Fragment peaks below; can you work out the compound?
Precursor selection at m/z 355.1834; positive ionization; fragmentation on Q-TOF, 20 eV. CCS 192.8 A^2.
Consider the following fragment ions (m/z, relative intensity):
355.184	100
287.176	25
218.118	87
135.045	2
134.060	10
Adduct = [M+H]+
Formula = C18H24F2N2O3
Smiles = O=C(CC(C)C)Nc1ccc(C(=O)N2CCC(OC(F)F)C2)cc1C
